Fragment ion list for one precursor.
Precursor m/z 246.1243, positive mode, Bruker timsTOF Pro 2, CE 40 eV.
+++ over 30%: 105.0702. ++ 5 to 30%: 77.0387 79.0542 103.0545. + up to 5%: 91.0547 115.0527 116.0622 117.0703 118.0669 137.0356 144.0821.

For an [M+H]+ ion, the uncharged species has mass 246.1243 - 1.0073 = 245.1170 Da.
10 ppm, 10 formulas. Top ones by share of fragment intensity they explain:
C10H16FN3O3 -2.2 ppm, 89%
C13H15N3O2 +2.4 ppm, 98%
C11H20NO3P -4.3 ppm, 86%
best_formula=C13H15N3O2 ppm_error=+2.4 rdbe=8
Sub-formulas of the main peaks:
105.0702 C8H9+, loss of C5H7N3O2
103.0545 C8H7+, loss of C5H9N3O2
79.0542 C6H7+, loss of C7H9N3O2
77.0387 C6H5+, loss of C7H11N3O2; phenyl
The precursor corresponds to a C13H15N3O2 species with structure Cc1ccc(CNC(=O)Nc2cc(C)on2)cc1.
